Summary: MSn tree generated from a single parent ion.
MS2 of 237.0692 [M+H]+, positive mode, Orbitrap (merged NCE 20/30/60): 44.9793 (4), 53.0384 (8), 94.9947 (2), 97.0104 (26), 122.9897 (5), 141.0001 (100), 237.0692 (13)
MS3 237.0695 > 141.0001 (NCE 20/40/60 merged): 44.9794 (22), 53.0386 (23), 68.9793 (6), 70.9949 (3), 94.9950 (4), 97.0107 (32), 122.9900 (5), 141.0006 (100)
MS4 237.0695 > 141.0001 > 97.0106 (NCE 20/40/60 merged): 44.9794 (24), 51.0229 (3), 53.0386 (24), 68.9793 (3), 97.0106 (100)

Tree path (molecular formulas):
C11H13N2O2S+ -(C5H8N2)-> C6H5O2S+ -(CO2)-> C5H5S+
Formula	C11H12N2O2S
Class	Thiophenes / Thiophene carboxylic acids and derivatives
Smiles	Cc1cc(C)n(Cc2csc(C(=O)O)c2)n1
